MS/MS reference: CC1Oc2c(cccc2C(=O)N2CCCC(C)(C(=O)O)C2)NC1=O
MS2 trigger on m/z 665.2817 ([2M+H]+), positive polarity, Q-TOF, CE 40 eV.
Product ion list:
190.050; 28 C10H8NO3+
287.139; 14 C16H19N2O3+
315.134; 11 C17H19N2O4+
333.145; 100 C17H21N2O5+
